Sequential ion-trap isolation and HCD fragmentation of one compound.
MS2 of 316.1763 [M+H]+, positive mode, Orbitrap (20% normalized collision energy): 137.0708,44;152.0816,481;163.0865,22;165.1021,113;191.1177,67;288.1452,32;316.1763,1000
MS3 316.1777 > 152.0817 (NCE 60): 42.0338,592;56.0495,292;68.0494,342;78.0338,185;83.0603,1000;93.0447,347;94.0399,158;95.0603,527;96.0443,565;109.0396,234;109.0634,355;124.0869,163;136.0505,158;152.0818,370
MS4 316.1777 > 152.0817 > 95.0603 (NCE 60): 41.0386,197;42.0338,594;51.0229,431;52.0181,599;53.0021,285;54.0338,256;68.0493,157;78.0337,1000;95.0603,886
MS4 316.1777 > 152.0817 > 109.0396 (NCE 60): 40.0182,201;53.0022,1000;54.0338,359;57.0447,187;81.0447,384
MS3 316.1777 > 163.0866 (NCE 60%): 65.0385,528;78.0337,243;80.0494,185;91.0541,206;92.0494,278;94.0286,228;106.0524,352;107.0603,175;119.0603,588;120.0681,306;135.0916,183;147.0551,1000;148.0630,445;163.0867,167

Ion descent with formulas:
C16H22N5O2+ -(C9H12N2O)-> C7H10N3O+ -(C2H3NO)-> C5H7N2+
C16H22N5O2+ -(C9H12N2O)-> C7H10N3O+ -(C2H5N)-> C5H5N2O+
C16H22N5O2+ -(C7H11N3O)-> C9H11N2O+
Based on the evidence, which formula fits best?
C16H21N5O2
Proposed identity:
2-[4-(6-ethoxypyridin-2-yl)piperazin-1-yl]-4-methoxypyrimidine
Deduced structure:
CCOc1cccc(N2CCN(c3nccc(OC)n3)CC2)n1
